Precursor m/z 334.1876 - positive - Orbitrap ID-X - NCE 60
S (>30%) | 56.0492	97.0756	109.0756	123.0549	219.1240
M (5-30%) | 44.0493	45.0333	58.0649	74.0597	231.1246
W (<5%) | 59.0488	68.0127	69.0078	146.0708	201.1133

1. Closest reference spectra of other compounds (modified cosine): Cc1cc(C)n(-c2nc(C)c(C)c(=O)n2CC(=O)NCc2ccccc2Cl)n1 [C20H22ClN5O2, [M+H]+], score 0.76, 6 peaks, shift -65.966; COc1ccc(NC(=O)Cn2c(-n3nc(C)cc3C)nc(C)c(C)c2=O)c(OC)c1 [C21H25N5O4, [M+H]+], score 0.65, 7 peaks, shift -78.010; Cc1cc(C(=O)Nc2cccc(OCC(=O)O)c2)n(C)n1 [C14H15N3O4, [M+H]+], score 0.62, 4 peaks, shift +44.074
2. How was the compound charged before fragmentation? [M+H]+
3. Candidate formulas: C16H23N5O3 (+0.7 ppm), C13H24FN5O4 (-2.7 ppm), C15H28ClN3O3 (-4.8 ppm); 14 CHNOPSFCl formulas within 5 ppm
4. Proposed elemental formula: C16H23N5O3
5. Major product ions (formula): 219.1240 C11H15N4O+, 123.0549 C6H7N2O+, 109.0756 C6H9N2+, 97.0756 C5H9N2+, 56.0492 C3H6N+
6. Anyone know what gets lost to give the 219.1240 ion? C5H9NO2
7. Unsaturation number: 8
8. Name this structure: 2-(2-(3,5-dimethyl-1H-pyrazol-1-yl)-4-ethyl-6-oxopyrimidin-1(6H)-yl)-N-(2-methoxyethyl)acetamide
9. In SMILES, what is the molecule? CCc1cc(=O)n(CC(=O)NCCOC)c(-n2nc(C)cc2C)n1
